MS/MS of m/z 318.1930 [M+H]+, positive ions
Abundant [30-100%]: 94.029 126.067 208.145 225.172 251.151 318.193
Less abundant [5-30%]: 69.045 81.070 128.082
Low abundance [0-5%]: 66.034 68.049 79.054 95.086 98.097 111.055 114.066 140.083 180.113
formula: C16H23N5O2
fragments: 251.151 C12H19N4O2+, 225.172 C11H21N4O+, 208.145 C11H18N3O+, 126.067 C5H8N3O+, 94.029 C5H4NO+
smiles: Cn1nc(CC2CCCCC2NC(=O)c2ccc[nH]2)n(C)c1=O
instrument: Bruker timsTOF Pro 2
collision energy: stepped 20/40/60 eV
ccs: 178.7
